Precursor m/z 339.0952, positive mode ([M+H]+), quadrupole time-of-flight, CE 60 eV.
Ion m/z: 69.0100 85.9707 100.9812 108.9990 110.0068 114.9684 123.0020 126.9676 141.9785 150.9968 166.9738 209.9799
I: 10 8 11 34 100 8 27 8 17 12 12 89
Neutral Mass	338.0871
Fragments	209.9799 C7H4N3OS2+; 166.9738 C6H3N2S2+; 69.0100 C2HN2O+
Formula	C14H18N4O2S2
Groups	urea, morpholine, thiophene
Smiles	CCC1(C)CN(C(=O)Nc2nnc(-c3ccsc3)s2)CCO1
Name	2-ethyl-2-methyl-N-[5-(thiophen-3-yl)-1,3,4-thiadiazol-2-yl]morpholine-4-carboxamide
